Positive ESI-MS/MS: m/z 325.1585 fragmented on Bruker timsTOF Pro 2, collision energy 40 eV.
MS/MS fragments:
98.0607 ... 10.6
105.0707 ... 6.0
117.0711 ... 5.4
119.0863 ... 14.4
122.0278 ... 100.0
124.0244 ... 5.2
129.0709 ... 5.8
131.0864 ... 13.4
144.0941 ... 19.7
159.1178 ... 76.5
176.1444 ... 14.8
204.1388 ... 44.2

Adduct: [M+H]+
Neutral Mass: 324.1508
Formula: C16H24N2O3S
Rdbe: 6
Smiles: Cc1ccc(C2CCN(C(=O)CN(C)S(C)(=O)=O)C2)c(C)c1
